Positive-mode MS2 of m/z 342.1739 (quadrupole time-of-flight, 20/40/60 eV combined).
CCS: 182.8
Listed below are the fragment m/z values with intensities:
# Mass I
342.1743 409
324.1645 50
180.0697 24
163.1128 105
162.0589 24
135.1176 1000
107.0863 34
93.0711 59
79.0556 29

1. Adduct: [M+H]+
2. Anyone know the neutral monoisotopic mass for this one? 341.1661
3. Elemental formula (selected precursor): C17H28NO4S+
4. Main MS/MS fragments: 163.1128 C11H15O+; 135.1176 C10H15+; 93.0711 C7H9+
5. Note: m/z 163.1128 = C11H15O+
6. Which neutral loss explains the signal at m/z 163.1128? C6H13NO3S
7. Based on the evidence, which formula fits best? C17H27NO4S
8. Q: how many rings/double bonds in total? 5
9. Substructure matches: amide; alcohol
10. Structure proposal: O=C(NCC1(O)CCS(=O)(=O)CC1)C1C2CC3CC(C2)CC1C3
